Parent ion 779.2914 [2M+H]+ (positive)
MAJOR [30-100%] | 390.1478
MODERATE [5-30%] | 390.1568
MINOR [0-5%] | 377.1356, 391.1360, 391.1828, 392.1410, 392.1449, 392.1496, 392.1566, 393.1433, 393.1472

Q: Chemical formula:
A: C19H23N3O4S
Q: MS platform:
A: Bruker timsTOF Pro 2
Q: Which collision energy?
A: 20 eV
